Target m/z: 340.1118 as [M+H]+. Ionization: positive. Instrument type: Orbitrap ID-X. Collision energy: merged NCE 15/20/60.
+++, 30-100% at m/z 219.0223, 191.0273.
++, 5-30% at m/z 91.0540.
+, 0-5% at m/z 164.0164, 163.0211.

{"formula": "C18H17N3O2S", "smiles": "Cc1cc(C)cc(NC(=O)CSc2ccc(-c3ccco3)nn2)c1"}
